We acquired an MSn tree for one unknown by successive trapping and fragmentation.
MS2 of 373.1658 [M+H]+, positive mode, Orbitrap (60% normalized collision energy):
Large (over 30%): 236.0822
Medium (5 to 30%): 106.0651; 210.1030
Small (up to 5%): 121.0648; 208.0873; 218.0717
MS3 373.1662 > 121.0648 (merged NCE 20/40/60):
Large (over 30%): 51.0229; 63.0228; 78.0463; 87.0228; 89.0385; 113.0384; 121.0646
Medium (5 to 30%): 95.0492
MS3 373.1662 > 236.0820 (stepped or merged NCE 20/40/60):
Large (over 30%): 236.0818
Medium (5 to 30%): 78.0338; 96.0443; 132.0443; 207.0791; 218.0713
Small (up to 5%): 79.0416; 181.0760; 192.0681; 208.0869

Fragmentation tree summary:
C22H21N4O2+ -(C14H12N4O)-> C8H9O+
C22H21N4O2+ -(C8H11NO)-> C14H10N3O+
1. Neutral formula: C22H20N4O2
2. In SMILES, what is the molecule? COc1ccc(CNC(=O)Nc2ccccc2-c2cn3ccccc3n2)cc1
